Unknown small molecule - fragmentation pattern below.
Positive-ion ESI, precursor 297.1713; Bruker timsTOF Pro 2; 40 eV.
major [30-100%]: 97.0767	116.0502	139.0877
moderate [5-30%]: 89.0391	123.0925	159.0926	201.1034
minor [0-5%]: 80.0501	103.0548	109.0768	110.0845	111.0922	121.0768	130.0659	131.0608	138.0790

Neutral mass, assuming [M+H]+: 297.1713 - 1.0073 = 296.1640 Da.
Against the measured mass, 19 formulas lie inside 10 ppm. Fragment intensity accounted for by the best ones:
C17H20N4O +1.1 ppm, 99%
C14H21FN4O2 -2.8 ppm, 96%
C15H25N2O2P -4.5 ppm, 96%
Fragment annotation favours C17H20N4O, with a +1.1 ppm error and RDBE of 10.
Main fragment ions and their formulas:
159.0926 C10H11N2+, loss of C7H10N2O
139.0877 C7H11N2O+, loss of C10H10N2
123.0925 C7H11N2+, loss of C10H10N2O
116.0502 C8H6N+, loss of C9H15N3O
97.0767 C5H9N2+, loss of C12H12N2O
Structural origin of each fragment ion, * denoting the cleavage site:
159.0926 *CCN(*)Cc1cccc(C#N)c1
139.0877 *OCC(*)c1c(C)n[nH]c1C
123.0925 *CC(*)c1c(C)n[nH]c1C
116.0502 *Cc1cccc(C#N)c1
So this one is 3-{[3-(3,5-dimethyl-1H-pyrazol-4-yl)morpholin-4-yl]methyl}benzonitrile, C17H20N4O, with SMILES Cc1n[nH]c(C)c1C1COCCN1Cc1cccc(C#N)c1.
